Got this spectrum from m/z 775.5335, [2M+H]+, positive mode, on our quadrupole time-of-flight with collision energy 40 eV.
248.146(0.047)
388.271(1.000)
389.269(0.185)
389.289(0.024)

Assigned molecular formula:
C21H33N5O2
Best-matching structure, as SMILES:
CCCN1C(=O)CCC(C(=O)N2CC3CCN(C)CC3C2)C1c1cncn1C
